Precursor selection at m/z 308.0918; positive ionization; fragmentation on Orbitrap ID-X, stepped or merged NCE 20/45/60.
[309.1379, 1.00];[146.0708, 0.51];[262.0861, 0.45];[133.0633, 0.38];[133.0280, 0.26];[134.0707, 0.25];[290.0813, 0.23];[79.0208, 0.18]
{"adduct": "[M+H-H2O]+", "formula": "C18H15NO5", "neutral_losses": "H2O (water) to 290.0813, CH2O2 (formic acid (or H2O + CO)) to 262.0861", "smiles": "CC1(C(=O)Nc2ccccc2C(=O)O)Cc2ccccc2C(=O)O1"}
